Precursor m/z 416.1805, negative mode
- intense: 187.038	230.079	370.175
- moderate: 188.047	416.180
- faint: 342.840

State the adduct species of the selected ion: [M+HCOO]-. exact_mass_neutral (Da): 371.1821. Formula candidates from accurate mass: C14H30ClN3O6 (0.0 ppm), C18H24F3N3O2 (+0.6 ppm), C12H29N5O6S (-4.2 ppm); 57 CHNOPSFCl formulas within 10 ppm. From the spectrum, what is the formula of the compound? C18H24F3N3O2. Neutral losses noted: CH2O2 (formic acid from the adduct) to 370.175. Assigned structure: O=C(NCC1CCCNC1)N1CCOC(c2ccc(C(F)(F)F)cc2)C1. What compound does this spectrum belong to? N-[(piperidin-3-yl)methyl]-2-[4-(trifluoromethyl)phenyl]morpholine-4-carboxamide. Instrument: Bruker timsTOF Pro 2. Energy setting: 20 eV. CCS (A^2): 211.6.
